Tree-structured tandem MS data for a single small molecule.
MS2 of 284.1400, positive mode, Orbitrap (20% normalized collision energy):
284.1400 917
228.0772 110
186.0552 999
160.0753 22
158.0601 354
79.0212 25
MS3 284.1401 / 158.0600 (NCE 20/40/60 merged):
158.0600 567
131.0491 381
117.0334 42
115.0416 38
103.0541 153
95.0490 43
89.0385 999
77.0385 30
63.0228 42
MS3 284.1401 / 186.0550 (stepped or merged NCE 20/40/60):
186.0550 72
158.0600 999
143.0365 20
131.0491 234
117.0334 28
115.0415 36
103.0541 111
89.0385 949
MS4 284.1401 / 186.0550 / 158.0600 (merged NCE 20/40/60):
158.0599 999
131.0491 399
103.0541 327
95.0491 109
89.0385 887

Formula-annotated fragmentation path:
C16H18N3O2+, minus C6H10N2O gives C10H8NO+
By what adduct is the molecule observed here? [M+H]+
Best-fit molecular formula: C16H17N3O2
Identify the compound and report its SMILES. CC(C)Cc1noc(-c2cc3ccccc3c(=O)n2C)n1
